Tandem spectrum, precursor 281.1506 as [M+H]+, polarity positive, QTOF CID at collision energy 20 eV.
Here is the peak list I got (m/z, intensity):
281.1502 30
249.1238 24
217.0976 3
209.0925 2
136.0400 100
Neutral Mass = 280.1423
Formula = C14H20N2O4
Fragments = 249.1238 C13H17N2O3+, 136.0400 C7H6NO2+
Smiles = COCC1CC(OC)CN1C(=O)c1cccn(C)c1=O
